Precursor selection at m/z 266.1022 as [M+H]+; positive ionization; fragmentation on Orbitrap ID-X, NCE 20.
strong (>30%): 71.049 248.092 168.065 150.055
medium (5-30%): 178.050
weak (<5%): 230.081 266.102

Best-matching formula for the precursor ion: C13H16NO5+
Assigned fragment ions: 248.092 C13H14NO4+; 178.050 C9H8NO3+; 168.065 C8H10NO3+; 150.055 C8H8NO2+; 71.049 C4H7O+
Best-fit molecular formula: C13H15NO5
rdbe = 7
Assigned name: 5-methoxy-2-[(2S)-oxolane-2-amido]benzoic acid
SMILES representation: COc1ccc(NC(=O)C2CCCO2)c(C(=O)O)c1
